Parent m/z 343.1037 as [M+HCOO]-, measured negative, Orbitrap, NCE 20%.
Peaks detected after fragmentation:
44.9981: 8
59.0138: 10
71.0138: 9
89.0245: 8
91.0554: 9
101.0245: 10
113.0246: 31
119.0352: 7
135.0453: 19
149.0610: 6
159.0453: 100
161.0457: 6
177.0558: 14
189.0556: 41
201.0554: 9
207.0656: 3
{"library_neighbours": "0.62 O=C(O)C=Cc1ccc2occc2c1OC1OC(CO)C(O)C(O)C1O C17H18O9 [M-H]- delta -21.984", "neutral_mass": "298.1053", "formula": "C14H18O7", "smiles": "O=C(Cc1ccccc1)OC1C(O)OC(CO)C(O)C1O"}
